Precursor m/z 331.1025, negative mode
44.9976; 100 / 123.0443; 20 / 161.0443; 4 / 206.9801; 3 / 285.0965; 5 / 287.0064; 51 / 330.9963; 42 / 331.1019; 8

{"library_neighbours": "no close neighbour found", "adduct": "[M+HCOO]-", "neutral_mass": "286.1053", "formula": "C13H18O7", "fragments": "285.0965 C13H17O7-, 161.0443 C6H9O5-, 123.0443 C7H7O2-, 44.9976 CHO2-", "instrument": "Orbitrap ID-X", "collision_energy": "NCE 15"}
